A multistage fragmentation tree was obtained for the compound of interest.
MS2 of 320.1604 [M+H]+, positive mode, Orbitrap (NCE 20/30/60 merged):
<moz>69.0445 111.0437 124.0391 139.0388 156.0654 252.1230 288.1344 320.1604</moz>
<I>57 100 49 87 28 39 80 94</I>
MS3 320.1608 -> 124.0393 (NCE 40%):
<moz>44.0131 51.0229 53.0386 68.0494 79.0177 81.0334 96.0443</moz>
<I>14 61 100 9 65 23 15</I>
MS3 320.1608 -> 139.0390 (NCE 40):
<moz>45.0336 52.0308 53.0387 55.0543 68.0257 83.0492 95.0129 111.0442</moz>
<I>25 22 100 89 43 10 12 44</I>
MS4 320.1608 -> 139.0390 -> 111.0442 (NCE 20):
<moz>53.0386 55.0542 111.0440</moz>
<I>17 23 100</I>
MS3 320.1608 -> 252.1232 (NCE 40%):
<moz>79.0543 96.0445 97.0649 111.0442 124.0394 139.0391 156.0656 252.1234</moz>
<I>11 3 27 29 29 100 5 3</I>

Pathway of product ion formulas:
C16H22N3O4+ -(C10H16N2O2)-> C6H6NO2+
C16H22N3O4+ -(C9H15N3O)-> C7H7O3+ -(CO)-> C6H7O2+
C16H22N3O4+ -(C3H4N2)-> C13H18NO4+
Anyone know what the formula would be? C16H21N3O4. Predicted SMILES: COCc1ccc(C(=O)NC2CC(Cn3ccnc3)CC2O)o1.
